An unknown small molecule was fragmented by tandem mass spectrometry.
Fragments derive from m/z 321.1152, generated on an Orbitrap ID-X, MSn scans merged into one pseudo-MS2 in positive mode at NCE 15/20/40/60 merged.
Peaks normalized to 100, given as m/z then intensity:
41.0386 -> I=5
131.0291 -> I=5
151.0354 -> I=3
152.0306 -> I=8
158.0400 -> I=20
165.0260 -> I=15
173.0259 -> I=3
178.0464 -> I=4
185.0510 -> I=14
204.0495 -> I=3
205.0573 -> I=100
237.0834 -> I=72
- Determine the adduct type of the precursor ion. [M+H]+
- What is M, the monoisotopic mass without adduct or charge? 320.1085
- Formula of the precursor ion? C15H15F2N4O2+
- What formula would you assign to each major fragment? 237.0834 C12H11F2N2O+, 205.0573 C11H7F2N2+, 185.0510 C11H6FN2+, 178.0464 C10H6F2N+, 165.0260 C8H3F2N2+, 152.0306 C8H4F2N+, 41.0386 C3H5+
- Can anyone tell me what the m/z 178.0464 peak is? C10H6F2N+
- what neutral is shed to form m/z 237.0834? C3H4N2O
- From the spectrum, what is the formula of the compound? C15H14F2N4O2
- Structural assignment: COC1CC(c2nnc(C)o2)N(c2c(F)cc(C#N)cc2F)C1
